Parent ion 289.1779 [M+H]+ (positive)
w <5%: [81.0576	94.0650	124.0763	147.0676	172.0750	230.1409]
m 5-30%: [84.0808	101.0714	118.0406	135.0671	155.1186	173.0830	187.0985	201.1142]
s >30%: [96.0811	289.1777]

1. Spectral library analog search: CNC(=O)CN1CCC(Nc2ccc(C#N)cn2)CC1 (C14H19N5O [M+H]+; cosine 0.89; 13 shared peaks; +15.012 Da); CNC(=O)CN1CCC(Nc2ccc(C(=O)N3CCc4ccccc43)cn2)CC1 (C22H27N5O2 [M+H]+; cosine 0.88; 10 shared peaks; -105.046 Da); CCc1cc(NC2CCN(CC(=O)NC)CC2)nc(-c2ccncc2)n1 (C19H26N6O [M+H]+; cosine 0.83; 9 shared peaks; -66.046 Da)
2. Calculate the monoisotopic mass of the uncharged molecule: 288.1699
3. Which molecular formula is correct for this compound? C14H20N6O
4. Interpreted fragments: 201.1142 C11H13N4+; 187.0985 C10H11N4+; 155.1186 C8H15N2O+; 101.0714 C4H9N2O+; 96.0811 C6H10N+
5. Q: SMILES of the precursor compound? CNC(=O)CN1CCC(Nc2ncnc3[nH]ccc23)CC1
6. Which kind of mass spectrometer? Bruker timsTOF Pro 2
7. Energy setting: stepped 20/40/60 eV
8. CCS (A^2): 164.8
